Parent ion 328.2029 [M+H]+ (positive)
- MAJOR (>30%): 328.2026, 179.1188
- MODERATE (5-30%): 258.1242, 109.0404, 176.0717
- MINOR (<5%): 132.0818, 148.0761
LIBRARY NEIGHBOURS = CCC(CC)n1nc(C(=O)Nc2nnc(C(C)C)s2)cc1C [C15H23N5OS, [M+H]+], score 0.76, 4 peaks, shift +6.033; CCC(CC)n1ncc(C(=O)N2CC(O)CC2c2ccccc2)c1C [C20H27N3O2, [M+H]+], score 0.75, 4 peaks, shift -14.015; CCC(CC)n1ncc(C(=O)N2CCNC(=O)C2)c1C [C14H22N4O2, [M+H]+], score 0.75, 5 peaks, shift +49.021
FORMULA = C19H25N3O2
NAME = {1-[5-methyl-1-(pentan-3-yl)-1H-pyrazole-4-carbonyl]-2,3-dihydro-1H-indol-3-yl}methanol
SMILES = C(C)C(CC)n1ncc(C(=O)N2CC(CO)c3ccccc32)c1C
INSTRUMENT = Bruker timsTOF Pro 2
COLLISION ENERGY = 20 eV
CCS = 178.7
